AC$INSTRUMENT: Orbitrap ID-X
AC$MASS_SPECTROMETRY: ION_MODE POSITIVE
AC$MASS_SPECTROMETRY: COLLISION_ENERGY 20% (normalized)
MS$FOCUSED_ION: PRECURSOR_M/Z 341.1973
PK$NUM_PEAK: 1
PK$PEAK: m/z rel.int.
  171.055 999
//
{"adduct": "[M+H]+", "formula": "C19H24N4O2", "smiles": "CC(C)(C)C(=O)N1CCN(C(=O)c2ccccc2-n2cccn2)CC1"}
